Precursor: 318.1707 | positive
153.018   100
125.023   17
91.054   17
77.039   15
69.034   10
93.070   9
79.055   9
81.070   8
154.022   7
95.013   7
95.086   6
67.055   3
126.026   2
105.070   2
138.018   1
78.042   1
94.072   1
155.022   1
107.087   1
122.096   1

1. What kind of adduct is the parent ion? [M+H-H2O]+
2. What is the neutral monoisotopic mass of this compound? 335.1733
3. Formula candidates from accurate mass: C19H29NS2 (-0.5 ppm), C18H25NO5 (+2.1 ppm), C16H27F2NO2S (+2.8 ppm), C11H22FN7O4 (+6.7 ppm), C16H24F3NO3 (+9.4 ppm); 26 CHNOPSFCl formulas within 10 ppm
4. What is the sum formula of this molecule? C18H25NO5
5. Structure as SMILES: O=C(c1ccc(C(=O)OC)o1)N1CCCC1C1CC(C)CCC1O
6. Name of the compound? methyl 5-[2-(2-hydroxy-5-methylcyclohexyl)pyrrolidine-1-carbonyl]furan-2-carboxylate
7. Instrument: Bruker timsTOF Pro 2
8. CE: 60 eV
9. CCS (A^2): 176.0
